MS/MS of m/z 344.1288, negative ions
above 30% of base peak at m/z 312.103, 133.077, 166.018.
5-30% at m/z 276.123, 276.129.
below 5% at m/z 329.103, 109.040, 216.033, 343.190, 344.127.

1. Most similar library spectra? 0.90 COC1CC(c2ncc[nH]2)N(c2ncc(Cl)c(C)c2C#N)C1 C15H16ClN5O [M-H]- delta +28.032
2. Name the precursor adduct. [M-H]-
3. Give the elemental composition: C17H20ClN5O
4. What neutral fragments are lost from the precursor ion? CH3 (a methyl radical) to 329.103; CH4O (methanol) to 312.103
5. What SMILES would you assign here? COC1CC(c2nc(C)c(C)[nH]2)N(c2ncc(Cl)c(C)c2C#N)C1
6. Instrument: Bruker timsTOF Pro 2
7. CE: 20 eV
8. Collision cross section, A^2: 184.3
